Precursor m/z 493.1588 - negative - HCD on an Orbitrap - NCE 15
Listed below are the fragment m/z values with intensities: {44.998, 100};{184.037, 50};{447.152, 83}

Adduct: [M+HCOO]-
Formula: C23H23F3N2O4
Smiles: C(=O)(C=Cc1cc(OC)c(OC)c(OC)c1)NCCn1c(C(F)(F)F)cc2ccccc21
Name: TG6-10-1
